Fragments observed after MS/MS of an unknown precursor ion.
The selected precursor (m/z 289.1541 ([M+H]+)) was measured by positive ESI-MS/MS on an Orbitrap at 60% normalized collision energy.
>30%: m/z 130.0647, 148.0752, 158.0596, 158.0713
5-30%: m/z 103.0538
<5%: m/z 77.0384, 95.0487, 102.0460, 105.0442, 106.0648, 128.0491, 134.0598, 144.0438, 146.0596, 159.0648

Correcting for [M+H]+, the parent compound comes out at 289.1541 - 1.0073 = 288.1468 Da.
Searched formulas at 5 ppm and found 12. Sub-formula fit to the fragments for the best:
C10H21N6O2P +1.6 ppm, 46%
C16H20N2O3 -2.0 ppm, 85%
C7H22FN6O3P -2.4 ppm, 83%
C9H17FN8O2 +3.4 ppm, 64%
Result: C16H20N2O3 (-2.0 ppm, RDBE 8). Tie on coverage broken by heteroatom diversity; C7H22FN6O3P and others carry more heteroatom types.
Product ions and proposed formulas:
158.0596 C10H8NO+, loss of C6H13NO2
146.0596 C9H8NO+, loss of C7H13NO2
130.0647 C9H8N+, loss of C7H13NO3
128.0491 C9H6N+, loss of C7H15NO3
95.0487 C6H7O+, loss of C10H14N2O2
Chemical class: Carboxylic acids and derivatives
Identified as CCC(C)C(NC(=O)c1ccc2c(ccn2C)c1)C(=O)O (molecular formula C16H20N2O3).
